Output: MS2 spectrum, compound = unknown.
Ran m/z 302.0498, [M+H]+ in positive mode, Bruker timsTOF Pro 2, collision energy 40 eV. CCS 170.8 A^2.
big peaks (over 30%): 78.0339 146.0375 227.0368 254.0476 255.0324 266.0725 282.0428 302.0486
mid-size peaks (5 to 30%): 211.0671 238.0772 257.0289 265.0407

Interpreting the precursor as [M+H]+ gives M = 302.0498 - 1.0073, i.e. 301.0425 Da.
Elemental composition C15H9ClFN3O (+2.3 ppm, RDBE 12), picked from 53 formulas within 10 ppm.
The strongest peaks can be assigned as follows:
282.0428 C15H9ClN3O+, loss of hydrogen fluoride (FH)
266.0725 C15H9FN3O+, loss of hydrogen chloride (ClH)
265.0407 C15H8ClN3+, loss of FH2O
254.0476 C14H9ClN3+, loss of CHFO
238.0772 C14H9FN3+, loss of CHClO
The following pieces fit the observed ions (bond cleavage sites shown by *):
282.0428 *c1cccc(Cl)c1C=Cc1nc2cnccc2c(=O)[nH]1
266.0725 *c1cccc(F)c1C=Cc1nc2cnccc2c(=O)[nH]1
Formula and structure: C15H9ClFN3O; c1ccc(F)c(C=Cc2nc3cnccc3c(=O)[nH]2)c1Cl
Isomers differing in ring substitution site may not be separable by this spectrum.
